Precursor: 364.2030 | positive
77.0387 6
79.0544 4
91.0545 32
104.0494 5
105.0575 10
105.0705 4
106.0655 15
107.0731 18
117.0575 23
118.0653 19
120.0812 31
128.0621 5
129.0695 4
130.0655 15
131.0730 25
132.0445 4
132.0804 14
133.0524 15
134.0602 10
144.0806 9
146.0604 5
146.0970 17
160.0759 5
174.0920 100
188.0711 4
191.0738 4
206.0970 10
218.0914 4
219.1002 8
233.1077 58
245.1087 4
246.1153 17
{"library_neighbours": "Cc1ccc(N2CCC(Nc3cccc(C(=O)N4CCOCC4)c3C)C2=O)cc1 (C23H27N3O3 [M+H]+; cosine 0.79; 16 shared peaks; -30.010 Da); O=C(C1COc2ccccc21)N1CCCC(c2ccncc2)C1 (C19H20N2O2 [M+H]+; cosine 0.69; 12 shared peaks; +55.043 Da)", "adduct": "[M+H]+", "formula": "C22H25N3O2", "precursor_ion": "C22H26N3O2+", "fragments": "233.1077 C16H13N2+; 174.0920 C11H12NO+; 91.0545 C7H7+", "smiles": "Cc1ccc(N2CCC(Nc3cc(C(=O)NC4CC4)ccc3C)C2=O)cc1", "instrument": "Bruker timsTOF Pro 2", "collision_energy": "60 eV", "ccs": "192.7"}
